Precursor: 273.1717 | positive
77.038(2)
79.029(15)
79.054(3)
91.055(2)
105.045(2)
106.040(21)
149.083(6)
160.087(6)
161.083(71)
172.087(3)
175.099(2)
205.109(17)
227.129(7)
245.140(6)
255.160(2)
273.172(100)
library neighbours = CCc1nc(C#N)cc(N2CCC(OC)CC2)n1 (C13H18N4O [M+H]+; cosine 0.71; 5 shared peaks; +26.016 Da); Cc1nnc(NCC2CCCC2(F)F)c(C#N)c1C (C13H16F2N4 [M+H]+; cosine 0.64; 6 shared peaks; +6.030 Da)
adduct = [M+H]+
candidate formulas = C7H22ClFN8 (+1.6 ppm), C12H21FN4O2 (-1.6 ppm), C15H20N4O (+2.6 ppm), C9H22F2N4O3 (-5.8 ppm), C14H24O5 (+7.5 ppm); 11 CHNOPSFCl formulas within 10 ppm
formula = C15H20N4O
fragments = 205.109 C10H13N4O+; 161.083 C8H9N4+; 106.040 C5H4N3+
rdbe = 8
smiles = CCc1nc(C#N)cc(N2CCC(O)CC23CCC3)n1
instrument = Bruker timsTOF Pro 2
collision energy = stepped 20/40/60 eV
ccs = 168.6
